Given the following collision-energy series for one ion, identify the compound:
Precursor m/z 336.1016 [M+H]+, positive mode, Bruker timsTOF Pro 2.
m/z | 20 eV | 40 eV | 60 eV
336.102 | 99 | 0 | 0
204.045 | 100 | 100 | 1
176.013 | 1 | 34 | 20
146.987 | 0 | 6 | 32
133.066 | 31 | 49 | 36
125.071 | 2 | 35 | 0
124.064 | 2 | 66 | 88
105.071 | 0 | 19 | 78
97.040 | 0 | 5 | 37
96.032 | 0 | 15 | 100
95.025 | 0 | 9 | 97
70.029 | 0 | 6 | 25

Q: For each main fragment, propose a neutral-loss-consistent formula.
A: 146.987 C3H3N2O3S+; 133.066 C9H9O+; 125.071 C6H9N2O+; 124.064 C6H8N2O+; 105.071 C8H9+; 97.040 C4H5N2O+; 96.032 C4H4N2O+; 95.025 C4H3N2O+
Q: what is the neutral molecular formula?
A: C15H17N3O4S
Q: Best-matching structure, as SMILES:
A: O=S(=O)(NC1CCc2c(O)cccc21)c1cnn2c1OCCC2
